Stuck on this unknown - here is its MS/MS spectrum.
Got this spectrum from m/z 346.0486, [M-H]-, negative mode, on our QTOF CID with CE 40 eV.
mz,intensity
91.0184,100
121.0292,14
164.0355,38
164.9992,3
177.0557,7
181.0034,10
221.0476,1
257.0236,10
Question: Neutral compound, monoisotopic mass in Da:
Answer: 347.0561
Question: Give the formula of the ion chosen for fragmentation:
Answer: C17H13ClNO5-
Question: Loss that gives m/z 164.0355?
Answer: C9H7ClO2
Question: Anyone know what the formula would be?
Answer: C17H14ClNO5
Question: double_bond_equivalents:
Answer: 11
Question: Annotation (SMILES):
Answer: O=C(O)CC(NC(=O)c1cccc2c1OCO2)c1cccc(Cl)c1
